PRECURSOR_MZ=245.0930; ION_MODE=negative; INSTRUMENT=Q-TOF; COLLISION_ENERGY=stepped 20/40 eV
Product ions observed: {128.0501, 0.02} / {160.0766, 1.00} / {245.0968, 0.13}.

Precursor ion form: [M-H]-. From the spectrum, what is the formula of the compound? C13H14N2O3. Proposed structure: COCc1cccc(NC(=O)c2cc(C)no2)c1.
